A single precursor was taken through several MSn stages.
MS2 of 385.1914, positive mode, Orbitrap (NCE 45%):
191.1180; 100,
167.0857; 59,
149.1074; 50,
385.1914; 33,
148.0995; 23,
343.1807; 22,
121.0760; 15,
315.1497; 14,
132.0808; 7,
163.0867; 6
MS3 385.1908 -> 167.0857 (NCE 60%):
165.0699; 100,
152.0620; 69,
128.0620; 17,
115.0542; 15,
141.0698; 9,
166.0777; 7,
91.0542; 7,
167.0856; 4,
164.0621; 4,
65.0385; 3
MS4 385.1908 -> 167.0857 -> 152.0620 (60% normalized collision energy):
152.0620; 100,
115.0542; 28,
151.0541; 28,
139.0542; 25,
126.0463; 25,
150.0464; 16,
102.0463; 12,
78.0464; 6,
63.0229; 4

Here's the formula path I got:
C25H25N2O2+ -(C12H14N2O2)-> C13H11+ -(CH3)-> C12H8+
Adduct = [M+H]+
Formula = C25H24N2O2
Smiles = CC(=O)N1CCCc2cc(NC(=O)Cc3ccc(-c4ccccc4)cc3)ccc21
